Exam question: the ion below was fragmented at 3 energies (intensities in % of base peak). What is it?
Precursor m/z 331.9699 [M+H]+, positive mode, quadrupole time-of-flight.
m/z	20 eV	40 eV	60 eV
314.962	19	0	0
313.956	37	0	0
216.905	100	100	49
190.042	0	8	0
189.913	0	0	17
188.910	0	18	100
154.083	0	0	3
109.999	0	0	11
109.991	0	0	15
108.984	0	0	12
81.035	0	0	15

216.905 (C7H3BrClO+) is most intense at low collision energy but is overtaken by 188.910 (C6H3BrCl+) at high collision energy.
- Peak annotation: 314.962 C12H11BrClNO2+, 313.956 C12H10BrClNO2+, 216.905 C7H3BrClO+, 188.910 C6H3BrCl+, 109.991 C6H3Cl+, 108.984 C6H2Cl+, 81.035 C5H5O+
- Proposed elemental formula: C12H11BrClNO3
- Candidate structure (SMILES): O=C(NC1CC(C(=O)O)C1)c1ccc(Br)cc1Cl
